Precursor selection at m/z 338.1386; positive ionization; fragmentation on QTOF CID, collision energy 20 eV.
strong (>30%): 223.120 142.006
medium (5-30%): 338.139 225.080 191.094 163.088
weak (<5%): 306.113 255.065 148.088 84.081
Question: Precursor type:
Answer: [M+H]+
Question: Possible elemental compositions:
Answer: C11H21FN5O4P (-0.6 ppm), C15H20ClN5O2 (+2.3 ppm), C17H20FNO5 (-3.6 ppm), C8H22F3N7S2 (-5.0 ppm), C20H20ClN3 (-9.6 ppm); 56 CHNOPSFCl formulas within 10 ppm
Question: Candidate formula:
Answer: C15H20ClN5O2
Question: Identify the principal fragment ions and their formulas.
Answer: 225.080 C11H14ClN2O+; 223.120 C10H15N4O2+; 142.006 C6H5ClNO+
Question: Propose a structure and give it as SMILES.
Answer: COCc1n[nH]c(C2CCCCN2C(=O)c2cc(Cl)cn2C)n1
